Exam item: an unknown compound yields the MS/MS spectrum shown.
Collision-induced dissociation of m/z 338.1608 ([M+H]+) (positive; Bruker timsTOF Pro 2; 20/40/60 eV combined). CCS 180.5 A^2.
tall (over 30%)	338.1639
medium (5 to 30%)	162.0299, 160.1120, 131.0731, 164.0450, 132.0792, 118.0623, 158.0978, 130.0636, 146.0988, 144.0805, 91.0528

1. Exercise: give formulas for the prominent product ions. 162.0299 C7H4N3O2+; 160.1120 C11H14N+; 131.0731 C9H9N+
2. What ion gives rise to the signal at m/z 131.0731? C9H9N+
3. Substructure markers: 91.0528 = benzyl/tropylium
4. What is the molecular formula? C18H19N5O2
5. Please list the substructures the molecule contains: amide; aniline nitrogen; benzene ring; pyridine
6. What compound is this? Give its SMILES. c1(=O)[nH]nc2c(C(=O)NCC3Cc4ccccc4N(C)C3)cccn12
